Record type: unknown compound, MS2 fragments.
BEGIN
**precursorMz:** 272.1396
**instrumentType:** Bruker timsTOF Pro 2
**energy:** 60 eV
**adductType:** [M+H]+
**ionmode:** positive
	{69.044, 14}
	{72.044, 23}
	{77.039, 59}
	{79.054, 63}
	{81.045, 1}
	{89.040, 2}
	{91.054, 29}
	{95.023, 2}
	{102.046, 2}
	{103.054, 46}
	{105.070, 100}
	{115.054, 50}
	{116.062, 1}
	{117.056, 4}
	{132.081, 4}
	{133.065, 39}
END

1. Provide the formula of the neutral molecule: C15H17N3O2
2. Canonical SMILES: O=C(CCn1ccnc1)NC1c2ccccc2CC1O
